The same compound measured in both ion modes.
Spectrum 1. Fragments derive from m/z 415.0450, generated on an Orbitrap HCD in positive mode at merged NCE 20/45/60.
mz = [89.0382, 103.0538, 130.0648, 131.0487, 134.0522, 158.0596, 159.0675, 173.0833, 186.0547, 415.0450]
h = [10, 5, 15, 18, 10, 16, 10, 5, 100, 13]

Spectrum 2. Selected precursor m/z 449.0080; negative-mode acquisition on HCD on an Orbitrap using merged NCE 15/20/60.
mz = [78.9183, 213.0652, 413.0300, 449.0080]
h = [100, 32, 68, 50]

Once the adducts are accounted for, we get 414.0377 from 415.0450 as [M+H]+, 414.0386 from 449.0080 as [M+Cl]-.
formula: C20H16BrFN2O2
fragments: from the [M+Cl]- precursor, 413.0300 C20H15BrFN2O2-; 78.9183 Br-
name: N-[(1R,2S)-2-(4-bromo-3-fluorophenyl)cyclopropyl]-2-methyl-1-oxo-1,2-dihydroisoquinoline-4-carboxamide
smiles: Cn1cc(C(=O)NC2CC2c2ccc(Br)c(F)c2)c2ccccc2c1=O
